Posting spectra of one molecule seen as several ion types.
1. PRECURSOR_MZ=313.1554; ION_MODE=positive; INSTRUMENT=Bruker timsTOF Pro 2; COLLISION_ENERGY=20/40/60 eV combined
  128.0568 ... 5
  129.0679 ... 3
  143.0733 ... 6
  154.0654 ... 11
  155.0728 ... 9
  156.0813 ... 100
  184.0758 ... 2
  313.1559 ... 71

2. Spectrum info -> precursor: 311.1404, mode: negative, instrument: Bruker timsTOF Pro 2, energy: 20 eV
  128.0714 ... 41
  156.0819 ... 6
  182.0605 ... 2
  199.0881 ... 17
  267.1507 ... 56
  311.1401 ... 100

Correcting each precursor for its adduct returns 312.1481 from 313.1554 as [M+H]+, 312.1477 from 311.1404 as [M-H]-.
Formula: C18H20N2O3
Fragments: from the [M+H]+ precursor, 156.0813 C11H10N+, 155.0728 C11H9N+, 154.0654 C11H8N+, 143.0733 C10H9N+
Smiles: CC1CN(C(=O)CCc2ccnc3ccccc23)CC1C(=O)O
